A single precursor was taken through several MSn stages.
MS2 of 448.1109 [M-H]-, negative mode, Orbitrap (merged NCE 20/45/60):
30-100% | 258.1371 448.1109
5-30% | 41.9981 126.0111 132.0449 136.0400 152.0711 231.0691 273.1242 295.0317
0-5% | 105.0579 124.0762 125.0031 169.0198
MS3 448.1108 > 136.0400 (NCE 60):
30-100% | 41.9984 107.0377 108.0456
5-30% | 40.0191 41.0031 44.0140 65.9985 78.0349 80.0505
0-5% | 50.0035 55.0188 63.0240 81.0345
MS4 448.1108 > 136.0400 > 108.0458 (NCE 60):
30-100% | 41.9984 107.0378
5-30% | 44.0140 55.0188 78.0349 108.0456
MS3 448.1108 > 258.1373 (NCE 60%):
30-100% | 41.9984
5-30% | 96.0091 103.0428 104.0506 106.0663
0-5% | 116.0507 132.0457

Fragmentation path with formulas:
C21H23ClN3O4S- -(C14H17ClN2O2S)-> C7H6NO2- -(CO)-> C6H6NO-
1. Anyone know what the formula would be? C21H24ClN3O4S
2. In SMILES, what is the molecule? CCC1CC(C(=O)Nc2ccc(C)c(S(=O)(=O)Nc3ccc(Cl)cc3)c2)CC(=O)N1
